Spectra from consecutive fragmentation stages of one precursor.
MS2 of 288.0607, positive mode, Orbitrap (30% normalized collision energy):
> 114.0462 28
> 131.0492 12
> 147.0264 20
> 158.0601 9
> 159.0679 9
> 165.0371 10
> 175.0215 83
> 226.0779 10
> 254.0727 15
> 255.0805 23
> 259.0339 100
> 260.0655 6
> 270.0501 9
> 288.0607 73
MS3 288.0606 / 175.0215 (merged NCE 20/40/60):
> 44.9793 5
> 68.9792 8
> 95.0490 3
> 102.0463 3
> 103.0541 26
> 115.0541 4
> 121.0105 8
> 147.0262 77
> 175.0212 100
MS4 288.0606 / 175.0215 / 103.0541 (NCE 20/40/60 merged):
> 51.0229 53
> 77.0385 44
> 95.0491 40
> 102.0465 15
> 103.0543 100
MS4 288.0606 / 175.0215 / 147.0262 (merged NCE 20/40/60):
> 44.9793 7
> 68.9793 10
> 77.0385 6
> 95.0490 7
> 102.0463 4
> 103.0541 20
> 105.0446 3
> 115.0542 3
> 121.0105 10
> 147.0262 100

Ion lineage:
C14H11FN3OS+, minus C4H4FN3 gives C10H7OS+, minus CO gives C9H7S+
State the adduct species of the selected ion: [M+H-H2O]+. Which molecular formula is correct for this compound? C14H12FN3O2S. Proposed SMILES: OC(CNc1ncc(F)cn1)c1ccc(-c2ccco2)s1. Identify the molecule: 2-[(5-fluoropyrimidin-2-yl)amino]-1-[5-(furan-2-yl)thiophen-2-yl]ethan-1-ol.
